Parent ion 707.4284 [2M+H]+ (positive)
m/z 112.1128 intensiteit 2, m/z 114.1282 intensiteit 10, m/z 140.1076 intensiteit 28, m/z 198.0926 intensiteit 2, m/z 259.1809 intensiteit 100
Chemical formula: C21H27N3O2. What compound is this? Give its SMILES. O=C(NCc1ccc(Cn2ccccc2=O)cc1)N1CCCCCCC1. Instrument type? Bruker timsTOF Pro 2. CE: 60 eV. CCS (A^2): 253.5.
